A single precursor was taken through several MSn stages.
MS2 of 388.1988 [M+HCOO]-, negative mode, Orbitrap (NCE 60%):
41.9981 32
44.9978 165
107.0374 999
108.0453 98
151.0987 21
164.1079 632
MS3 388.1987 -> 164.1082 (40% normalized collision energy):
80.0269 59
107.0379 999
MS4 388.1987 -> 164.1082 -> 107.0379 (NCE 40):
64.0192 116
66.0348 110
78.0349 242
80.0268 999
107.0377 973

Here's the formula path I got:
C19H26N5O4- -(C9H12N4O3)-> C10H14NO- -(C4H9)-> C6H5NO-
Elemental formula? C18H25N5O2. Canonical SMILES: Cc1nc2n(n1)CC(NC(=O)Nc1cccc(OCC(C)C)c1)CC2.
